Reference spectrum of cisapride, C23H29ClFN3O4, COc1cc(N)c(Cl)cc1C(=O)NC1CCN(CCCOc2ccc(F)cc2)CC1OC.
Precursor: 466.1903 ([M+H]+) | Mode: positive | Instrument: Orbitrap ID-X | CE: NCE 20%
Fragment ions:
strong (>30%): 184.0159 234.1287 466.1902
weak (<5%): 283.1814 434.1638
